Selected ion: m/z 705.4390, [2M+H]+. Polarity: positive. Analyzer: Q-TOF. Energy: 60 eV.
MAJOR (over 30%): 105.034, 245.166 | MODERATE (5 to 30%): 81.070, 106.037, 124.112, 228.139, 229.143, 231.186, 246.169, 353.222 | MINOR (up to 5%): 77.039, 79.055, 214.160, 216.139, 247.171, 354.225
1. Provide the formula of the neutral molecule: C22H28N2O2
2. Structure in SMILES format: C#CCCCCC(=O)NC1(C2CCN(C(=O)c3ccccc3)CC2)CC1
